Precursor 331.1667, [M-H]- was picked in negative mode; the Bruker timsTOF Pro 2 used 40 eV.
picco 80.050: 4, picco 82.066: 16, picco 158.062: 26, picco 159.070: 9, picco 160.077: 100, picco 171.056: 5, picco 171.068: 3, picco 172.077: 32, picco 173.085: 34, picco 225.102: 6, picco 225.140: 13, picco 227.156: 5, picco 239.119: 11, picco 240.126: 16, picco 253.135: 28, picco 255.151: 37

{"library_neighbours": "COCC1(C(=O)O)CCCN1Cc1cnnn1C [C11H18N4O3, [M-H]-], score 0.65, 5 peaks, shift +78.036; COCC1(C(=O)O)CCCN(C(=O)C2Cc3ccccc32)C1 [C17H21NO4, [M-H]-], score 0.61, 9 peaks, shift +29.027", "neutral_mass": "332.1736", "formula": "C18H24N2O4", "smiles": "COCC1(C(=O)O)CCCN1Cc1ccc2c(c1)CCC(=O)N2C"}
